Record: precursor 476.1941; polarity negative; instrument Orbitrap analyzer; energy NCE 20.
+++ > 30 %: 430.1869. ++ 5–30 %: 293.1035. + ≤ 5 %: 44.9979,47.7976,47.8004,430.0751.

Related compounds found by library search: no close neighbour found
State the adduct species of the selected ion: [M+HCOO]-
Neutral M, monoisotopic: 431.1957
Deduce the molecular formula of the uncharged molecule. C24H25N5O3
Name: Btk inhibitor 2
Molecular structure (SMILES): C=CC(=O)N1CCCC(n2nc(-c3ccc(Oc4ccccc4)cc3)c(C(N)=O)c2N)C1
